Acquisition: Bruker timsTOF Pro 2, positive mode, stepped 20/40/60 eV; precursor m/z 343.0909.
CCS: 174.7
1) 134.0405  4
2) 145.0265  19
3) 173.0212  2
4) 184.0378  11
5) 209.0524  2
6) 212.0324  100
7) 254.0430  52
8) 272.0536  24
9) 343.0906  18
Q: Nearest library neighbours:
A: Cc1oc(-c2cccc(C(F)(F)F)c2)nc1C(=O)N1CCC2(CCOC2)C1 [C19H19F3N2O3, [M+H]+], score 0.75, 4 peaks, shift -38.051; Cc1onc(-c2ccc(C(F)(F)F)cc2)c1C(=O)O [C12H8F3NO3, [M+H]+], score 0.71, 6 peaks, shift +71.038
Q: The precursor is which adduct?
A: [M+H]+
Q: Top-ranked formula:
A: C15H13F3N2O4
Q: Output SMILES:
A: Cc1onc(-c2ccc(C(F)(F)F)cc2)c1C(=O)OC(C)C(N)=O
